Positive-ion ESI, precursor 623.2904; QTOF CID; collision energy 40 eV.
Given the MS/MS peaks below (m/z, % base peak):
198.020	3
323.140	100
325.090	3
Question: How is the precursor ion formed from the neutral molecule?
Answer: [2M+Na]+
Question: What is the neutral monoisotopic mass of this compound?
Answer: 300.1508
Question: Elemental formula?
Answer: C14H24N2O3S
Question: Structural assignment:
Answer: C1CCN(C(=O)NCC2CCCS2(=O)=O)C1C1CCC1
